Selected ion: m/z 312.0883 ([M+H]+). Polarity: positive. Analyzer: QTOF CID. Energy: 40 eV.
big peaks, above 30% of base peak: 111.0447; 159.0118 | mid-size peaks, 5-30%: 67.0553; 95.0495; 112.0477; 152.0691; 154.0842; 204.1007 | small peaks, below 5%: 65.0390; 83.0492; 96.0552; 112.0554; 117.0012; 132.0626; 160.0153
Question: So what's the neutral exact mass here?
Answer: 311.0803
Question: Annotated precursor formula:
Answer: C12H17F3NO3S+
Question: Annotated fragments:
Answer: 159.0118 C6H7O3S+; 154.0842 C6H11F3N+; 152.0691 C6H9F3N+; 112.0554 C6H7FN+; 95.0495 C6H7O+; 67.0553 C5H7+; 65.0390 C5H5+
Question: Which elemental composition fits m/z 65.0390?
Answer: C5H5+
Question: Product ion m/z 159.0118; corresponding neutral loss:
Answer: C6H10F3N
Question: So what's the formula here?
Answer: C12H16F3NO3S
Question: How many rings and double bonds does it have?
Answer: 4
Question: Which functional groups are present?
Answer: sulfonamide, furan, trifluoromethyl
Question: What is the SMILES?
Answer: Cc1cc(S(=O)(=O)N2CC(C)(CC(F)(F)F)C2)c(C)o1
Question: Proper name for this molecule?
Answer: 1-[(2,5-dimethylfuran-3-yl)sulfonyl]-3-methyl-3-(2,2,2-trifluoroethyl)azetidine
